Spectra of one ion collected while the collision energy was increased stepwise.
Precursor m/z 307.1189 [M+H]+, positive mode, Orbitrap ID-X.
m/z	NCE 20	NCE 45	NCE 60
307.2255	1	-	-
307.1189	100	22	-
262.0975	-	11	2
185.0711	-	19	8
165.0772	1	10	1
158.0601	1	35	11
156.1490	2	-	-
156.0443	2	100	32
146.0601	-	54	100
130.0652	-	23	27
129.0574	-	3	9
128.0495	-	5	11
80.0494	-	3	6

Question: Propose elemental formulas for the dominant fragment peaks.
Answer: 185.0711 C11H9N2O+, 158.0601 C10H8NO+, 156.0443 C10H6NO+, 130.0652 C9H8N+, 128.0495 C9H6N+
Question: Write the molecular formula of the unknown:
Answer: C17H14N4O2
Question: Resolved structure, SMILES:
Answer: O=C(c1cncc2ccccc12)N1CCc2c(nc[nH]c2=O)C1
Question: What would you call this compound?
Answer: 7-(isoquinoline-4-carbonyl)-3H,4H,5H,6H,7H,8H-pyrido[3,4-d]pyrimidin-4-one
